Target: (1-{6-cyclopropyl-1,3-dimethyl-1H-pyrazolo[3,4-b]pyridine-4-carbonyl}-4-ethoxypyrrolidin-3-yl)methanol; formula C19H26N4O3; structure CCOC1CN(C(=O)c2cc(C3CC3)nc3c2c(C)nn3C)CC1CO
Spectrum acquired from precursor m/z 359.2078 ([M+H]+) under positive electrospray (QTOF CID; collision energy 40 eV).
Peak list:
{"peaks": {"160.0883": [10, "C9H10N3+"],"171.0806": 3,"186.1035": [63, "C11H12N3+"],"188.0827": [3, "C10H10N3O+"],"188.1188": [40, "C11H14N3+"],"214.0979": [24, "C12H12N3O+"],"216.1128": [2, "C12H14N3O+"],"243.1252": [2, "C13H15N4O+"],"283.1553": [6, "C16H19N4O+"],"301.1665": [2, "C16H21N4O2+"],"313.1676": [4, "C17H21N4O2+"],"331.1756": [4, "C17H23N4O3+"],"331.2130": [5, "C18H27N4O2+"],"359.2079": [100, "C19H27N4O3+"]}}
CCS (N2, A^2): 191.7
